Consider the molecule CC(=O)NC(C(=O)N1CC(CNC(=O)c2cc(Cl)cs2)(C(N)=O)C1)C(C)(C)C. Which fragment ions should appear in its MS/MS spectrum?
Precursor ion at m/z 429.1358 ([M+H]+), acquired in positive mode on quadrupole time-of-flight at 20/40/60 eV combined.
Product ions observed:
• 274.0423 → 1.00
• 144.9514 → 0.42
• 227.9887 → 0.36
• 86.0971 → 0.31
• 429.1367 → 0.19
• 128.1075 → 0.16
• 227.0049 → 0.03
• 245.0156 → 0.03
• 84.0450 → 0.03
• 213.0256 → 0.03
• 257.0150 → 0.03
• 156.1024 → 0.03
Ion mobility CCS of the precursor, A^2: 202.1
